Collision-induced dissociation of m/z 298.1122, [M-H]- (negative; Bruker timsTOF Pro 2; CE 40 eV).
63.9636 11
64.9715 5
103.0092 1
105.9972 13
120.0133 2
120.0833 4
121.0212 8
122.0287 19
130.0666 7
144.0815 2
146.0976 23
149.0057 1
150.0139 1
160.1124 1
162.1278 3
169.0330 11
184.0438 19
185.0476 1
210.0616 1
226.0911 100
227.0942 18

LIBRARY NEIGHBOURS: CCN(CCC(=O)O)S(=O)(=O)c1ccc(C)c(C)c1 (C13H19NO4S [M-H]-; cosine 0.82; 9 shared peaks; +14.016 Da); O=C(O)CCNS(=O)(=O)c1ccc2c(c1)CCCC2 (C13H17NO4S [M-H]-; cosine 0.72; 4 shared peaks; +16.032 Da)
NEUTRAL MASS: 299.1191
CANDIDATE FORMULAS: C14H21NO4S (+1.2 ppm), C16H23Cl2N (-4.3 ppm), C12H24ClFNO2P (-7.5 ppm); 29 CHNOPSFCl formulas within 10 ppm
FORMULA: C14H21NO4S
PRECURSOR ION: C14H20NO4S-
SMILES: CCc1ccccc1S(=O)(=O)N(CCC(=O)O)C(C)C
